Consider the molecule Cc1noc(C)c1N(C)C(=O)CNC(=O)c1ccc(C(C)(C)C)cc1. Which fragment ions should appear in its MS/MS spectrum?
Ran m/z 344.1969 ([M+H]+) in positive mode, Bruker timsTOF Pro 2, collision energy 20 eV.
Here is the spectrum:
Small, <5%: 86.0604,190.1233 [C12H16NO+],326.1869 [C19H24N3O2+],344.1963 [C19H26N3O3+]. Medium, 5-30%: 127.0876 [C6H11N2O+]. Large, >30%: 161.0969 [C11H13O+],218.1180 [C13H16NO2+].
